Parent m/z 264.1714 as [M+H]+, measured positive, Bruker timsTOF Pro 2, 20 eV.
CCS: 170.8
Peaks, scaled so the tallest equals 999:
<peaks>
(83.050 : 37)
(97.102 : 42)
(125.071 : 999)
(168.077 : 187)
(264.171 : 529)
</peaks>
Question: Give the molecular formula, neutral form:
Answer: C14H21N3O2
Question: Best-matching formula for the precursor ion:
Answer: C14H22N3O2+
Question: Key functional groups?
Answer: amide
Question: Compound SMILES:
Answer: CC1(CNC(=O)c2nnc(C3(C)CC3)o2)CCCC1
